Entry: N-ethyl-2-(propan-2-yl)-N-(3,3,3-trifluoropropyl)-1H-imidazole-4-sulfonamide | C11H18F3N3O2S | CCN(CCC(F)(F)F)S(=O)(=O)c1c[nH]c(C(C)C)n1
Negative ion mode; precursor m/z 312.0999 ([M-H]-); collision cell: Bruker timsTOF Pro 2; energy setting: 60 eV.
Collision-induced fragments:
64.006:2 "C3N2-"; 65.015:54; 94.053:8 "C5H6N2-"; 108.070:100 "C6H8N2-"; 109.041:95; 109.078:82; 124.064:36; 125.072:3
Collision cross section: 163.0
